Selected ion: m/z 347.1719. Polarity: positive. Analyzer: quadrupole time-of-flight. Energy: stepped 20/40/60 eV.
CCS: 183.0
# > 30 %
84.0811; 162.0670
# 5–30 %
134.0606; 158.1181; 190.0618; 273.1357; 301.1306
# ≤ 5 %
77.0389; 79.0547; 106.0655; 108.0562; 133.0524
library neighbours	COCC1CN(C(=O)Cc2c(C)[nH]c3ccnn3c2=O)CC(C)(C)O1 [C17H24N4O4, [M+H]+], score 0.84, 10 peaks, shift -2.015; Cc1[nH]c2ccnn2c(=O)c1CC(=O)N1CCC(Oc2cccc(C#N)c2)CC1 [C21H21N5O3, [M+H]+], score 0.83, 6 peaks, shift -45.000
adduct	[M+H]+
formula	C17H22N4O4
smiles	CCOC(=O)C1(NC(=O)Cc2c(C)[nH]c3ccnn3c2=O)CCCC1
name	ethyl 1-(2-{5-methyl-7-oxo-4H,7H-pyrazolo[1,5-a]pyrimidin-6-yl}acetamido)cyclopentane-1-carboxylate
